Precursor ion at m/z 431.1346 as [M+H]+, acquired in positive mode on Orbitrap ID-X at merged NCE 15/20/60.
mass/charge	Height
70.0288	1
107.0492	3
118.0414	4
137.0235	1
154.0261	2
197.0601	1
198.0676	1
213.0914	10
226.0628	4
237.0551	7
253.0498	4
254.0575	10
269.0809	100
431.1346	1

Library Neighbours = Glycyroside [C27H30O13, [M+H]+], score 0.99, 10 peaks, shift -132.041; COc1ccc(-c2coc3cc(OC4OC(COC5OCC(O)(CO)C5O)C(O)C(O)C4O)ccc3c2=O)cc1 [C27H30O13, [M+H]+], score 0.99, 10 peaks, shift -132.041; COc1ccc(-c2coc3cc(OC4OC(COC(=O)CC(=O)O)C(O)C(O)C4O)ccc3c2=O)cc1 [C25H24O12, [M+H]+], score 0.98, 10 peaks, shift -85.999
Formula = C22H22O9
Fragments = 269.0809 C16H13O4+, 254.0575 C15H10O4+, 253.0498 C15H9O4+, 237.0551 C15H9O3+, 226.0628 C14H10O3+, 118.0414 C8H6O+, 107.0492 C7H7O+
Neutral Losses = C6H10O5 (an anhydrohexose) to 269.0809
Groups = alcohol; methoxy; glycoside; benzene ring
Smiles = COc1ccc(-c2coc3cc(OC4OC(CO)C(O)C(O)C4O)ccc3c2=O)cc1
Name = Ononin
